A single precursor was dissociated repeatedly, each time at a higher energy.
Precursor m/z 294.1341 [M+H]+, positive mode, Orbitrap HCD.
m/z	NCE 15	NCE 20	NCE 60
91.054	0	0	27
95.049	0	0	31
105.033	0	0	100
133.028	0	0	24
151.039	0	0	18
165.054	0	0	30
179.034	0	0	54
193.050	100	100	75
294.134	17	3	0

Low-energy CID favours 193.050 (C10H9O4+), whereas high-energy CID favours 105.033 (C7H5O+).
Assign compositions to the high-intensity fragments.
193.050 C10H9O4+; 179.034 C9H7O4+; 165.054 C9H9O3+; 151.039 C8H7O3+; 133.028 C8H5O2+; 105.033 C7H5O+; 95.049 C6H7O+; 91.054 C7H7+
Give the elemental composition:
C15H19NO5
Structure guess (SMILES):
COc1cc(C)c(C(=O)NCC2CCCO2)cc1C(=O)O
